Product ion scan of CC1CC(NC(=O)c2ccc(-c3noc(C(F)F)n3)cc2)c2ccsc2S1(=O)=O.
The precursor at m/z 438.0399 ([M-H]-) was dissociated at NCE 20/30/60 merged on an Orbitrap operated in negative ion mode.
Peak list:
LARGE (above 30% of base peak): m/z 119.006 [C3HF2N2O-] 332.031 [C15H8F2N3O2S-] 438.040 [C18H14F2N3O4S2-]
MEDIUM (5-30%): m/z 63.962 [O2S-] 81.975 82.996 [C4H3S-] 105.001 [C3H5O2S-] 107.991 [C5H2NS-] 116.037 [C7H4N2-] 146.957 [C4H3O2S2-] 224.028 251.051 254.039 [C13H8N3OS-] 265.080 295.078 374.078 [C18H14F2N3O2S-]
